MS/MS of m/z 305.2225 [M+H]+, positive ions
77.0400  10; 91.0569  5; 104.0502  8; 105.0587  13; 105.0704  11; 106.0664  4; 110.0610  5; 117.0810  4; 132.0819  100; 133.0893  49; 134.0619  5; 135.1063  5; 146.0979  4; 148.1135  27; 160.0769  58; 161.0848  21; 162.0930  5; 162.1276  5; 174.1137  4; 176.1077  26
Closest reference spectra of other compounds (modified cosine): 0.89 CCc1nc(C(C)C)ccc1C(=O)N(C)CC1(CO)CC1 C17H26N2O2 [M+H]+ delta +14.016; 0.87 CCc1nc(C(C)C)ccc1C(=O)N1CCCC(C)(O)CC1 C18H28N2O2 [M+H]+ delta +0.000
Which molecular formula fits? C18H28N2O2
Ring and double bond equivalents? 6
Structure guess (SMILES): CCc1nc(C(C)C)ccc1C(=O)N(C)CCC1CCCO1
Instrument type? Bruker timsTOF Pro 2
Energy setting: 60 eV
Collision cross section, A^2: 175.4
